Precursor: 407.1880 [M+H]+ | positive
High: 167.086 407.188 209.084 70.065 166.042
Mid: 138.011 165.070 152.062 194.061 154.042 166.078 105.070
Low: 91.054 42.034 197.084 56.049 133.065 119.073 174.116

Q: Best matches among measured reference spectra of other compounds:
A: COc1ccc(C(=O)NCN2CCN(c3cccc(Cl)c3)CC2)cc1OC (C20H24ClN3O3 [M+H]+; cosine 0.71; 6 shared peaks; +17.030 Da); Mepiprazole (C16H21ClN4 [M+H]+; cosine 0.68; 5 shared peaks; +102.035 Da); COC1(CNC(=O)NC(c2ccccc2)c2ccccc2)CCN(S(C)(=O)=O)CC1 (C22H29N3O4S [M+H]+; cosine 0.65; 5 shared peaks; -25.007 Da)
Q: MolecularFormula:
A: C25H27ClN2O
Q: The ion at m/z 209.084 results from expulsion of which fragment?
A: C14H14O
Q: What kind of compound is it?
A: Benzene and substituted derivatives / Diphenylmethanes
Q: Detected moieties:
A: alcohol, tertiary amine, aniline nitrogen, benzene ring, piperazine, aryl chloride
Q: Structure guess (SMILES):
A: OC(CN1CCN(c2cccc(Cl)c2)CC1)C(c1ccccc1)c1ccccc1
Q: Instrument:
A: Orbitrap ID-X
Q: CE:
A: merged NCE 20/45/60
